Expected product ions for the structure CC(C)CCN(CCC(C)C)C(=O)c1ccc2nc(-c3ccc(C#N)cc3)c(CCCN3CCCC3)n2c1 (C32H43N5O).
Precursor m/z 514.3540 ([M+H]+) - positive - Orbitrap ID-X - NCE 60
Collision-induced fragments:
#peak_mz,Abund %,Ion
55.0541,2,C4H7+
84.0806,100,C5H10N+
110.0963,16,C7H12N+
112.1120,3,C7H14N+
156.1748,2,C10H22N+
232.0876,15,C15H10N3+
260.0826,49,C16H10N3O+
260.1185,18,C17H14N3+
262.0982,4,C16H12N3O+
262.1345,4,C17H16N3+
288.1143,41,C18H14N3O+
290.1301,2,C18H16N3O+
415.2511,2,C26H31N4O+
